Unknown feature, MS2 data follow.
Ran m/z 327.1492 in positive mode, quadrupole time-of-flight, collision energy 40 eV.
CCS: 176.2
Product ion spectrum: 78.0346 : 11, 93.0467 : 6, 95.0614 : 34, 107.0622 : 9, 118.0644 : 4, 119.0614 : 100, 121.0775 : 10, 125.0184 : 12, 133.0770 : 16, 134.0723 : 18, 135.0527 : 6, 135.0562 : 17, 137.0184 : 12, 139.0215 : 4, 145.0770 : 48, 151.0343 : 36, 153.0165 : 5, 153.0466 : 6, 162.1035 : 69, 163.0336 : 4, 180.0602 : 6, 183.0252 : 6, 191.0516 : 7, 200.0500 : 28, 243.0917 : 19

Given [M+H]+, one obtains M = 327.1492 - 1.0073 = 326.1419 Da.
Candidates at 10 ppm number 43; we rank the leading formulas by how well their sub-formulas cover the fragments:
C14H22N4O3S +2.0 ppm, 97%
C12H19FN8S -5.6 ppm, 86%
C14H19FN4O4 +8.9 ppm, 84%
Preferred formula C14H22N4O3S -- +2.0 ppm, RDBE 6, strongest fragment support.
Fragment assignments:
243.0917 C9H15N4O2S+, loss of C5H8O
200.0500 C7H10N3O2S+, loss of C7H13NO
162.1035 C9H12N3+, loss of C5H11NO3S
151.0343 C7H7N2S+, loss of C7H16N2O3
145.0770 C9H9N2+, loss of C5H14N2O3S
119.0614 C7H7N2+, loss of C7H16N2O3S
95.0614 C5H7N2+, loss of C9H16N2O3S
All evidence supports C14H22N4O3S with the connectivity CC(C)(C)C(=O)N1CCN(c2ncccc2S(N)(=O)=O)CC1.
